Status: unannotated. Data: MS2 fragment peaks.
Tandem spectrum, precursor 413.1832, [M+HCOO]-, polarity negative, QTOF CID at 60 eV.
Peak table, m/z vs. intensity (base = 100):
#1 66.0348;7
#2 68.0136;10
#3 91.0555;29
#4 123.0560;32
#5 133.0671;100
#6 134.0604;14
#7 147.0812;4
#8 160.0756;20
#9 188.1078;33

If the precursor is [M+HCOO]-, then M = 413.1832 - 44.9982 = 368.1850 Da.
10 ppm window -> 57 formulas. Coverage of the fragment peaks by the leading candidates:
C20H24N4O3 +0.4 ppm, 100%
C18H26F2N4S +1.0 ppm, 100%
C13H24N10OS -1.4 ppm, 100%
C10H22F2N10O3 +1.5 ppm, 100%
C18H21FN8 -6.3 ppm, 100%
C20H24N4O3 or C18H21FN8? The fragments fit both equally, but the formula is C20H24N4O3 (+0.4 ppm, RDBE 11).
Assigned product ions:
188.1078 C12H14NO-, loss of C9H11N3O4
160.0756 C10H10NO-, loss of C11H15N3O4
133.0671 C9H9O-, loss of C12H16N4O4
123.0560 C6H7N2O-, loss of C15H18N2O4
91.0555 C7H7-, loss of C14H18N4O5
Observed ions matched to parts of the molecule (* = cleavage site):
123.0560 *c1cc(C(N)=O)cn1C
91.0555 *c1ccc(C)cc1
All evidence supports C20H24N4O3 with the connectivity N(C(=O)c1ccc(C)cc1)C1CCN(C(=O)c2cc(C(N)=O)cn2C)CC1.
